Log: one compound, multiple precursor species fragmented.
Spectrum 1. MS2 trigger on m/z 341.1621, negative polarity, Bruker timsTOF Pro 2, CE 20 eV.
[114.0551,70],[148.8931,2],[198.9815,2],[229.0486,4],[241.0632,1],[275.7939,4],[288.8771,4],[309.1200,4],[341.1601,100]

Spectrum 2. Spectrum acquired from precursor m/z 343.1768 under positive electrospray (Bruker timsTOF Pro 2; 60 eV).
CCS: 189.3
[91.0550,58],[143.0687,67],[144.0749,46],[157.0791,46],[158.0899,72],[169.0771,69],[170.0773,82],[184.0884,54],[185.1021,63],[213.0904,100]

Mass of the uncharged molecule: 342.1694 from 341.1621 as [M-H]-, 342.1695 from 343.1768 as [M+H]+.
1. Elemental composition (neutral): C18H22N4O3
2. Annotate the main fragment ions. from the [M-H]- precursor, 114.0551 C5H8NO2-
3. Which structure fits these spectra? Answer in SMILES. C1C(NC(=O)Nc2cnn(-c3ccccc3C)c2CC)CC1C(=O)O
